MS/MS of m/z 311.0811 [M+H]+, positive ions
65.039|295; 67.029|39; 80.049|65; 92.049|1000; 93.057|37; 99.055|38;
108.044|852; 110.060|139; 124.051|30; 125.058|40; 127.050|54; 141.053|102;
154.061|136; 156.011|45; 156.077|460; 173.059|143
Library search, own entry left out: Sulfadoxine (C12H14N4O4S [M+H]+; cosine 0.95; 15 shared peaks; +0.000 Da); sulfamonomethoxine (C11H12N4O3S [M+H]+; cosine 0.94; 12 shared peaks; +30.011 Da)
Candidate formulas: C12H14N4O4S (+0.8 ppm), C11H12FN6O2P (-1.7 ppm), C9H15FN4O5S (-2.9 ppm), C14H15ClF4O (-3.0 ppm); 34 CHNOPSFCl formulas within 5 ppm
From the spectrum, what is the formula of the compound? C12H14N4O4S
Product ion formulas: 156.077 C6H10N3O2+, 154.061 C6H8N3O2+, 141.053 C5H7N3O2+, 127.050 C5H7N2O2+, 92.049 C6H6N+
SMILES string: COc1cc(NS(=O)(=O)c2ccc(N)cc2)nc(OC)n1
What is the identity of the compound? sulfadimethoxine
Which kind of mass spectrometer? Orbitrap ID-X
Collision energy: NCE 60%
